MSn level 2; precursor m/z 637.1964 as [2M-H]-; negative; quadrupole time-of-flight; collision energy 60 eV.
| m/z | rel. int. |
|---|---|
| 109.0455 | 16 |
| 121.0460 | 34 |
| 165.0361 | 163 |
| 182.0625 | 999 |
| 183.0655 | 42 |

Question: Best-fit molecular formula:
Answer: C17H15F2NO3
Question: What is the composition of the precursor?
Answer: C34H29F4N2O6-
Question: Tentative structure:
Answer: C(=O)(Cc1cccc(F)c1)NC(Cc1ccc(F)cc1)C(=O)O
